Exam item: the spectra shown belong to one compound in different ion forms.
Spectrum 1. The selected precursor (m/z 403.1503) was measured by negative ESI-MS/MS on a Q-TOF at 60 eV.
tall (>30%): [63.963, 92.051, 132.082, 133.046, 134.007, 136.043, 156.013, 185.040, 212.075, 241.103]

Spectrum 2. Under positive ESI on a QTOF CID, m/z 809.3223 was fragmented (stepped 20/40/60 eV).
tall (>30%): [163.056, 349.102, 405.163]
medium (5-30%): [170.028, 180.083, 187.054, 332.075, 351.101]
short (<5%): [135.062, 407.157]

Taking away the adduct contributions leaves 404.1576 from 403.1503 as [M-H]-, 404.1575 from 809.3223 as [2M+H]+.
Formula	C21H25FN2O3S
Fragments	from the [M-H]- precursor, 212.075 C10H14NO2S-; 156.013 C6H6NO2S-; 136.043 C4H10NO2S-; 133.046 C9H6F-; 63.963 O2S-
Smiles	CC(C)(C)NS(=O)(=O)c1ccccc1CNC(=O)C1CC1c1ccc(F)cc1
